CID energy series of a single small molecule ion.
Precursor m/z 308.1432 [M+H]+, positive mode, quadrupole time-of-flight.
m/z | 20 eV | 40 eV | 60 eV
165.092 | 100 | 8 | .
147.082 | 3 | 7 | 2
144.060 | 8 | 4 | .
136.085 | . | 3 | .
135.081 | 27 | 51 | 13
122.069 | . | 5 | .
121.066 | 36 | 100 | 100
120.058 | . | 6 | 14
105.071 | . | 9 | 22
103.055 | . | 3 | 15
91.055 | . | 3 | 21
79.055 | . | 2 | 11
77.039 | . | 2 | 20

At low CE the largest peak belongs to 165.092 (C10H13O2+); by high CE, 121.066 (C8H9O+) is largest.
For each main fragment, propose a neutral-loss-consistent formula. 165.092 C10H13O2+; 135.081 C9H11O+; 121.066 C8H9O+; 105.071 C8H9+; 103.055 C8H7+; 91.055 C7H7+; 79.055 C6H7+; 77.039 C6H5+. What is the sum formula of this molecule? C15H21N3O2S. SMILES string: COc1ccc(C(CCO)Nc2nc(C(C)C)ns2)cc1.
